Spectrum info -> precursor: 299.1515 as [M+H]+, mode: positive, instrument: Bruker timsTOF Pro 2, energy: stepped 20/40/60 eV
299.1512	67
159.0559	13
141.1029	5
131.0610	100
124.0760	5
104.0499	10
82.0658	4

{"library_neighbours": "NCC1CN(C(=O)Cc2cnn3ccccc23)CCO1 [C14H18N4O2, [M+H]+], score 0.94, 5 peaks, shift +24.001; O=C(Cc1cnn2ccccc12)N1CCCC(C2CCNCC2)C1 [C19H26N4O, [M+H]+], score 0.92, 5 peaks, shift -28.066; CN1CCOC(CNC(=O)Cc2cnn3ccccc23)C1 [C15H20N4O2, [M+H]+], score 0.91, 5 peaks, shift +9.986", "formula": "C16H18N4O2", "fragments": "159.0559 C9H7N2O+; 141.1029 C7H13N2O+; 131.0610 C8H7N2+; 124.0760 C7H10NO+; 104.0499 C7H6N+; 82.0658 C5H8N+", "groups": "amide; pyridine", "smiles": "Cc1noc(C)c1CCNC(=O)Cc1c[nH]c2ncccc12"}
